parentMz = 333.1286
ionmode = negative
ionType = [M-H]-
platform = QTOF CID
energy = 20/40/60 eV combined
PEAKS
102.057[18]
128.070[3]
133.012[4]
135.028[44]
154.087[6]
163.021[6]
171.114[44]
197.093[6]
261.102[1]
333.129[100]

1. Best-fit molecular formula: C17H22N2O3S
2. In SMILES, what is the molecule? CCN(CC(=O)O)C1CC(NC(=O)C2CSc3ccccc32)C1
